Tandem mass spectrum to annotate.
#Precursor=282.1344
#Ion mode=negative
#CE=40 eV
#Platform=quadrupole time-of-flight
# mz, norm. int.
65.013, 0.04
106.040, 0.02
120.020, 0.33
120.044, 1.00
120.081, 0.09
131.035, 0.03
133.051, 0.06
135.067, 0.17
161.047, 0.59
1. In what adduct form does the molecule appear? [M-H]-
2. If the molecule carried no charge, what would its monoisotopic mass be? 283.1433
3. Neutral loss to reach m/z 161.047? C8H11N
4. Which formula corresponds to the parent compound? C15H17N5O
5. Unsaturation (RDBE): 10
6. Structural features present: amide, aniline nitrogen, nitrile, benzene ring, pyrazole
7. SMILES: Nc1c(C#N)c(C)nn1CC(=O)Nc1cc(C)ccc1C
